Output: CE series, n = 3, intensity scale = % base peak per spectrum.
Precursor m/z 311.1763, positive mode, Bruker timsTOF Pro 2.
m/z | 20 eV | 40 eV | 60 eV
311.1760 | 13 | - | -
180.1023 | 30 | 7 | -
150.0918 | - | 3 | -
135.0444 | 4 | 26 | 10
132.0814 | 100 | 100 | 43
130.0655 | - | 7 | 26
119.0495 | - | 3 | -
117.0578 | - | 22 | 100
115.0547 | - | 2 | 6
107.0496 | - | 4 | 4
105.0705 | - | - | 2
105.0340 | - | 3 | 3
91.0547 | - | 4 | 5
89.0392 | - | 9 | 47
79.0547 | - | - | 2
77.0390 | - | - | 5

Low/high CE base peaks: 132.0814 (C9H10N+) / 117.0578 (C8H7N+).
PRECURSOR_TYPE: [M+H]+
Which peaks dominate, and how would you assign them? 180.1023 C10H14NO2+; 135.0444 C8H7O2+; 132.0814 C9H10N+; 130.0655 C9H8N+; 117.0578 C8H7N+; 89.0392 C7H5+
Composition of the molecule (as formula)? C19H22N2O2
Known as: N-ethyl-3-(hydroxymethyl)-N-(5,6,7,8-tetrahydroquinolin-8-yl)benzamide
What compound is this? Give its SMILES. CCN(C(=O)c1cccc(CO)c1)C1CCCc2cccnc21
